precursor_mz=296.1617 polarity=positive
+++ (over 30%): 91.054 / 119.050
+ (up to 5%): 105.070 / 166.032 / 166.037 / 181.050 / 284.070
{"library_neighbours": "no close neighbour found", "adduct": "[M+Na]+", "candidate_formulas": "C7H21F2N7O2 (0.0 ppm), C17H23NO2 (-1.5 ppm), C12H24ClN5 (+1.7 ppm), C12H23F4NO (+3.3 ppm), C13H19N7 (+8.4 ppm); 9 CHNOPSFCl formulas within 10 ppm", "formula": "C17H23NO2", "fragments": "119.050 C8H7O+; 91.054 C7H7+", "smiles": "COc1ccccc1C1(CNC(=O)C2CC2)CCCC1", "instrument": "Bruker timsTOF Pro 2", "collision_energy": "40 eV", "ccs": "169.9"}
